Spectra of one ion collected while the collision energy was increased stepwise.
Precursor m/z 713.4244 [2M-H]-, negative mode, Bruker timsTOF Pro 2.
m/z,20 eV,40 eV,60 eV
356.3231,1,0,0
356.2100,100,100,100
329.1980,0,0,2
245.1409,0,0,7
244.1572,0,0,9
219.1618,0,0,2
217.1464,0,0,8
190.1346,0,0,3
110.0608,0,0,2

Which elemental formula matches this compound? C19H27N5O2. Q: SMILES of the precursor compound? CC(C)c1n[nH]c(C2CN(C(=O)C3(C#N)CCOCC3)CC2C2CC2)n1.
